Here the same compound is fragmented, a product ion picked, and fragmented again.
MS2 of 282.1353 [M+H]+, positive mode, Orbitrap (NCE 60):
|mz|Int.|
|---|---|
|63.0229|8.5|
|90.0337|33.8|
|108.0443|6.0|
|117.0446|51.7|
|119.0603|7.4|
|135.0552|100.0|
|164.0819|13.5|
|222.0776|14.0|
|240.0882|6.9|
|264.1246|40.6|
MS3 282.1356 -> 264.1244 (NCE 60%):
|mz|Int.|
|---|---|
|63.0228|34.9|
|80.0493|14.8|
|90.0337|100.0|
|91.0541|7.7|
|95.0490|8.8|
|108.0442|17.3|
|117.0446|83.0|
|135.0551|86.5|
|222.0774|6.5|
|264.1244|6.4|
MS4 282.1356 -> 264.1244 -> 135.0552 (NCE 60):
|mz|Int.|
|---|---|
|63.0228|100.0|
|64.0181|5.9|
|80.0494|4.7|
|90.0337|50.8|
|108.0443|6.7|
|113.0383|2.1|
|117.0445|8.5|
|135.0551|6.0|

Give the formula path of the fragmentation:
C15H16N5O+ -(H2O)-> C15H14N5+
formula: C15H15N5O
smiles: Cc1nc(C(=O)Nc2cc3n(n2)CCCC3)ccc1C#N
